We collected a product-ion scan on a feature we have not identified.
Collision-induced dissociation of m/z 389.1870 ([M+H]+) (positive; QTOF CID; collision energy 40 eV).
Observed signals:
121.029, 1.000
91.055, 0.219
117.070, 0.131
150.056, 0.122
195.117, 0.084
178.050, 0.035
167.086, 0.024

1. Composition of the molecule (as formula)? C24H24N2O3
2. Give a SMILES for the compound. CC(NC(=O)c1ccccc1OCC(N)=O)C(c1ccccc1)c1ccccc1
3. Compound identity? 2-(carbamoylmethoxy)-N-(1,1-diphenylpropan-2-yl)benzamide
